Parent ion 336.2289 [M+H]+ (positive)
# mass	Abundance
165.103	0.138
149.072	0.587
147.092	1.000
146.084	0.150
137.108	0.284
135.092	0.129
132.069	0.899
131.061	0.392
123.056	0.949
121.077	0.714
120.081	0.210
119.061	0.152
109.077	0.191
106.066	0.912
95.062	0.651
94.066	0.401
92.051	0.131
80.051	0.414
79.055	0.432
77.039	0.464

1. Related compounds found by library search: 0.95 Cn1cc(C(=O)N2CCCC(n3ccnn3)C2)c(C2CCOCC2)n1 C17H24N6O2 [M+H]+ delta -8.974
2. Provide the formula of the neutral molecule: C18H29N3O3
3. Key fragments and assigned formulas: 147.092 C9H11N2+, 123.056 C6H7N2O+, 106.066 C7H8N+
4. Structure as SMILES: Cn1cc(C(=O)NCC(O)C2CCCCC2)c(C2CCOCC2)n1
5. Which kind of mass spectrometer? Bruker timsTOF Pro 2
6. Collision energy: 60 eV
7. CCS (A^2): 184.6
